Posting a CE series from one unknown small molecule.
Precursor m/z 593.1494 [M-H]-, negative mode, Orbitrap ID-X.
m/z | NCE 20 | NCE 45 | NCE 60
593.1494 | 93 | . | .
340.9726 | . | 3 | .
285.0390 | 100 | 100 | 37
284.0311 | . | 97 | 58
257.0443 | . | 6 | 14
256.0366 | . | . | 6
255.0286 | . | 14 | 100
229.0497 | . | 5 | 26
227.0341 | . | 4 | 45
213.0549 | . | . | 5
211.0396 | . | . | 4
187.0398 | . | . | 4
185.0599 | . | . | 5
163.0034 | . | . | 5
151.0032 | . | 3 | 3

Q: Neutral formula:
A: C27H30O15
Q: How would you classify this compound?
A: Phenylpropanoids and polyketides > Flavonoids > Flavonoid glycosides
Q: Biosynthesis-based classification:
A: Shikimates and Phenylpropanoids; Flavonoids
Q: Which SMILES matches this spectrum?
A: CC1OC(OCC2OC(Oc3c(-c4ccc(O)cc4)oc4cc(O)cc(O)c4c3=O)C(O)C(O)C2O)C(O)C(O)C1O
Q: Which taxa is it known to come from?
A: Ginkgo biloba, Camellia sinensis and 136 more
